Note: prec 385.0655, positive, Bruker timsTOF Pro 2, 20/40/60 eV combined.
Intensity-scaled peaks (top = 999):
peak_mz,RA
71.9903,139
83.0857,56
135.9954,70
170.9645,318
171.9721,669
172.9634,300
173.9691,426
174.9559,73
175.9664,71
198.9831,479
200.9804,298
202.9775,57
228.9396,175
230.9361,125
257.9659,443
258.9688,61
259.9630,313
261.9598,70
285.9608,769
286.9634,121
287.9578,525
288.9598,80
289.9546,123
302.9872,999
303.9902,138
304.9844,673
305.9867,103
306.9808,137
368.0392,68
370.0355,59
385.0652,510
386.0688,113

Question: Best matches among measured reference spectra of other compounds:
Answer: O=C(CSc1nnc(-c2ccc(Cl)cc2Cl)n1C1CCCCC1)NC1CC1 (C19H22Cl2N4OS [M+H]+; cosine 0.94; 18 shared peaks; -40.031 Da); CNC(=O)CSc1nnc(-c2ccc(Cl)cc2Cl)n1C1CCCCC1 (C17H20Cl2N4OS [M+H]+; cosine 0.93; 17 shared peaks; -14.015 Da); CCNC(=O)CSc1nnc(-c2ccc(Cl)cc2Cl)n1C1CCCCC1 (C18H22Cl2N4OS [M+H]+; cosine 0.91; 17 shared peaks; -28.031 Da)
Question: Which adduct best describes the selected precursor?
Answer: [M+H]+
Question: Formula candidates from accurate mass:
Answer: C16H18Cl2N4OS (+1.0 ppm), C15H14F5O4P (+8.4 ppm), C9H19Cl2FN4O7 (-8.5 ppm); 206 CHNOPSFCl formulas within 10 ppm
Question: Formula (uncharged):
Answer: C16H18Cl2N4OS
Question: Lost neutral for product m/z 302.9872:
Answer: C6H10
Question: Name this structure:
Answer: 2-{[4-cyclohexyl-5-(2,4-dichlorophenyl)-4H-1,2,4-triazol-3-yl]sulfanyl}acetamide
Question: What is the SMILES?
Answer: n1nc(-c2ccc(Cl)cc2Cl)n(C2CCCCC2)c1SCC(N)=O
